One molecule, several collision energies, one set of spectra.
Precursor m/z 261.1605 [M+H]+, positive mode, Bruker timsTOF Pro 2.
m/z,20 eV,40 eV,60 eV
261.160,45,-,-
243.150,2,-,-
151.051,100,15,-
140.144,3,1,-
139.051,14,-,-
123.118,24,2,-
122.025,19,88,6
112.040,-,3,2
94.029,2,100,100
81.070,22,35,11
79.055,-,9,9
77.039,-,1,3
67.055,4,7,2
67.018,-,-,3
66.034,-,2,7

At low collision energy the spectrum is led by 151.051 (C7H7N2O2+); at high energy, 94.029 (C5H4NO+) takes over.
Annotated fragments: 151.051 C7H7N2O2+; 139.051 C6H7N2O2+; 123.118 C9H15+; 122.025 C6H4NO2+; 94.029 C5H4NO+; 81.070 C6H9+. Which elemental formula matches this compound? C15H20N2O2. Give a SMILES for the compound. CC1CN(C(=O)c2ncccc2O)C2CCCCC12.
